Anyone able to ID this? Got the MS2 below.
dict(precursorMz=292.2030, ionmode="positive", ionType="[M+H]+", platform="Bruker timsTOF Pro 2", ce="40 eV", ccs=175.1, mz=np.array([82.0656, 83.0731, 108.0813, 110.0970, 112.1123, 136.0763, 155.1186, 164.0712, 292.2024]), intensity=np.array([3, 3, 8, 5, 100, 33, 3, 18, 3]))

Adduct [M+H]+ -> M = 292.2030 - 1.0073 = 291.1957 Da
Entry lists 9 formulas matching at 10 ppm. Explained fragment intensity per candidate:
C9H25N9S +1.2 ppm, 69%
C16H25N3O2 +3.6 ppm, 100%
C11H23F2N7 -8.8 ppm, 69%
C9H22FN9O +8.9 ppm, 71%
C16H25N3O2 accounts for the largest share of fragment intensity and is selected (+3.6 ppm, RDBE 6).
Working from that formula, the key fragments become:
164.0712 C9H10NO2+, loss of C7H16N2
155.1186 C8H15N2O+, loss of C8H11NO
136.0763 C8H10NO+, loss of C8H16N2O
112.1123 C7H14N+, loss of C9H12N2O2
110.0970 C7H12N+, loss of C9H14N2O2
108.0813 C7H10N+, loss of C9H16N2O2
Compound: Cc1nc(CC2CC2)oc1C(=O)NCC1CCN(C)CC1; Formula: C16H25N3O2
